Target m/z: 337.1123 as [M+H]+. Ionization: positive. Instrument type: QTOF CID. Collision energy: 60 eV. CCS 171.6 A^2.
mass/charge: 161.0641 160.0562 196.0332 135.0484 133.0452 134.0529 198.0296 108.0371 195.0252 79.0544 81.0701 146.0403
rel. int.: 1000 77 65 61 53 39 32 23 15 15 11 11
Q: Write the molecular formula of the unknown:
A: C17H18ClFN2O2
Q: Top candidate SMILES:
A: C(Cc1c[nH]c2cc(F)c(Cl)cc12)NC(=O)C1CCOC1C=C
